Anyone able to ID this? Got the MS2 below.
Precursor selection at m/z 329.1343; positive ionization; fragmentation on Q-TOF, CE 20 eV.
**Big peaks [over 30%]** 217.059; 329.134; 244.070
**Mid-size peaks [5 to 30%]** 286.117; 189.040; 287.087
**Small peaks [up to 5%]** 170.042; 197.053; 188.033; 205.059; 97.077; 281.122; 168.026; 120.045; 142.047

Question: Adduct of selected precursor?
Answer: [M+H]+
Question: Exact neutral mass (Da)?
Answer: 328.1259
Question: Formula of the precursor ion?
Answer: C13H16F3N6O+
Question: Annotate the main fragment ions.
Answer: 287.087 C10H10F3N6O+; 217.059 C9H8F3N2O+; 170.042 C8H6F2NO+
Question: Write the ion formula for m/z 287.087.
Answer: C10H10F3N6O+
Question: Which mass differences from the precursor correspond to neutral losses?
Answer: C3H6 (propene) to 287.087
Question: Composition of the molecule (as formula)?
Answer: C13H15F3N6O
Question: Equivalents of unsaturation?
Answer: 8
Question: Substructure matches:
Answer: trifluoromethyl
Question: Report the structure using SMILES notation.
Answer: CCCn1nnnc1Cn1nc(C2CC2)cc(C(F)(F)F)c1=O
Question: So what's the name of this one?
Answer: 6-cyclopropyl-2-[(1-propyl-1H-1,2,3,4-tetrazol-5-yl)methyl]-4-(trifluoromethyl)-2,3-dihydropyridazin-3-one
